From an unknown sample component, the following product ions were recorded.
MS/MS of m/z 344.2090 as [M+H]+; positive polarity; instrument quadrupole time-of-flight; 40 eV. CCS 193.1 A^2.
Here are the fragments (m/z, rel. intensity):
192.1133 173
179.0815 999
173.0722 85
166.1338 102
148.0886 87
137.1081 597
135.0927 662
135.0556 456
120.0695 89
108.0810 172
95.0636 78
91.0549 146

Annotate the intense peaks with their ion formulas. 192.1133 C10H14N3O+, 179.0815 C9H11N2O2+, 166.1338 C9H16N3+, 148.0886 C8H10N3+, 137.1081 C8H13N2+, 135.0927 C8H11N2+, 135.0556 C7H7N2O+, 120.0695 C7H8N2+. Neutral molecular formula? C18H25N5O2. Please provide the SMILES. c1(CN(C)C(=O)c2n[nH]c3c2CC(C)OC3C)cnc(C(C)C)nc1.
